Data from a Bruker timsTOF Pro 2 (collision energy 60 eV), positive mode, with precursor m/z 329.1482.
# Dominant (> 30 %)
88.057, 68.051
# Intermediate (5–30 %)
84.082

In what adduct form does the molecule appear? [M+H]+
Possible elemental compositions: C13H20F4N2O3 (-0.2 ppm), C18H23ClF2O (+1.1 ppm), C16H19F3N2O2 (+3.2 ppm), C11H20ClF3N6 (+5.8 ppm), C13H23F3N2O2S (-7.0 ppm); 49 CHNOPSFCl formulas within 10 ppm
Molecular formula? C16H19F3N2O2
Assign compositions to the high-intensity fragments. 88.057 C4H7FN+; 84.082 C5H10N+; 68.051 C4H6N+
Functional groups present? amide; secondary amine; benzene ring; piperidine; pyrrolidine; aryl fluoride
Annotated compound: 4-(2,4-difluorophenoxy)-1-[(2R,4S)-4-fluoropyrrolidine-2-carbonyl]piperidine
Deduced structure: O=C(C1CC(F)CN1)N1CCC(Oc2ccc(F)cc2F)CC1
